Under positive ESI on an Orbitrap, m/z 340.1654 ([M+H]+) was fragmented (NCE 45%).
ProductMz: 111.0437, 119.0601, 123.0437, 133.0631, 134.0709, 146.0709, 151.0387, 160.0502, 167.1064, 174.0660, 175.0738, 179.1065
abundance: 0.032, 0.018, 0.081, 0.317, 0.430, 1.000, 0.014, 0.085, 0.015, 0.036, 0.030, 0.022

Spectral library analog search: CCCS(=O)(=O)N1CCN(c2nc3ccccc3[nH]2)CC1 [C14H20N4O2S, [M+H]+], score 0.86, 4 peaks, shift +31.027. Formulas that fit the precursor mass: C19H21N3O3 (-0.5 ppm), C10H23FN7O3P (-0.8 ppm), C11H25N5O5S (+1.4 ppm); 21 CHNOPSFCl formulas within 5 ppm. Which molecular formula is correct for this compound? C19H21N3O3. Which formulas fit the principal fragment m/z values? 146.0709 C8H8N3+; 134.0709 C7H8N3+; 133.0631 C7H7N3+. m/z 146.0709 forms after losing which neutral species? C11H14O3. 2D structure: CCCCOc1cccc(OCC(=O)Nc2nc3ccccc3[nH]2)c1.
